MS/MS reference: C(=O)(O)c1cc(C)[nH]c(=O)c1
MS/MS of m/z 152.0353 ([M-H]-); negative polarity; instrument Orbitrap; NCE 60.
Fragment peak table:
<pre>
[80.050]=100
[64.019]=8
[108.045]=7
[40.019]=2
</pre>
